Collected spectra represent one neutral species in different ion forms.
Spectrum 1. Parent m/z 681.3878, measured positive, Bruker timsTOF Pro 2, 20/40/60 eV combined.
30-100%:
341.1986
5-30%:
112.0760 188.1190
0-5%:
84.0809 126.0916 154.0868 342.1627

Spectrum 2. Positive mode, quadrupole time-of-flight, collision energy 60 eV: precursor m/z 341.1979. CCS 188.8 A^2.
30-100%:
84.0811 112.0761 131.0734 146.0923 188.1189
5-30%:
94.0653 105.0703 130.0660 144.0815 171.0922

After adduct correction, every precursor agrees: 340.1903 from 681.3878 as [2M+H]+, 340.1906 from 341.1979 as [M+H]+.
- What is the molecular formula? C19H24N4O2
- Key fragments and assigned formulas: from the [M+H]+ precursor, 188.1189 C11H14N3+; 112.0761 C6H10NO+; 105.0703 C8H9+; 94.0653 C6H8N+; 84.0811 C5H10N+
- Structure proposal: CC(=O)N1CCC(C(=O)Nc2cc(-c3cc(C)cc(C)c3)n[nH]2)CC1
